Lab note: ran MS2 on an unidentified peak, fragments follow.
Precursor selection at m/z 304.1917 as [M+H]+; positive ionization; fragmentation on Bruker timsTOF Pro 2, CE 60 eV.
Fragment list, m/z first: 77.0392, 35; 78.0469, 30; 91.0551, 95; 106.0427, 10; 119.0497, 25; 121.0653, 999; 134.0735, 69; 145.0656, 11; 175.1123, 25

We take [M+H]+, so the intact neutral weighs 304.1917 - 1.0073 = 303.1844 Da.
Against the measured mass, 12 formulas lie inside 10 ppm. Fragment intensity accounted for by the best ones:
C11H25N7OS +1.0 ppm, 95%
C18H25NO3 +3.2 ppm, 99%
C12H26N5O2P +6.6 ppm, 95%
C11H22FN7O2 +8.3 ppm, 97%
C13H23F2N5O -8.7 ppm, 95%
Coverage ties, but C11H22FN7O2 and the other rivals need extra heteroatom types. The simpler C18H25NO3 is right (+3.2 ppm; RDBE 7).
Identify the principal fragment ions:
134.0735 C9H10O+, loss of C9H16NO2
121.0653 C8H9O+, loss of C10H17NO2
91.0551 C7H7+, loss of C11H19NO3
77.0392 C6H5+, loss of C12H21NO3; phenyl
We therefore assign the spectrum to COc1ccc(C2(C(=O)NCC3CCCO3)CCCC2)cc1, a compound of formula C18H25NO3.
